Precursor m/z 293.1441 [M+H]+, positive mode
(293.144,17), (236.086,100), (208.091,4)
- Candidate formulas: C9H15F3N8 (-1.2 ppm), C14H20N4OS (+3.6 ppm), C8H20ClF3N6 (-7.5 ppm), C13H24O5S (+8.1 ppm); 24 CHNOPSFCl formulas within 10 ppm
- what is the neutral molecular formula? C14H20N4OS
- Which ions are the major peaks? 236.086 C11H14N3OS+; 208.091 C10H14N3S+
- Functional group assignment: amide; thioether
- SMILES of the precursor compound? CC(Sc1nnc(C2CC2)n1C1CC1)C(=O)NC1CC1
- Identify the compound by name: N-cyclopropyl-2-[(4,5-dicyclopropyl-4H-1,2,4-triazol-3-yl)sulfanyl]propanamide
- Which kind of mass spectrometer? Bruker timsTOF Pro 2
- Energy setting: 20 eV
- Collision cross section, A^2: 170.0
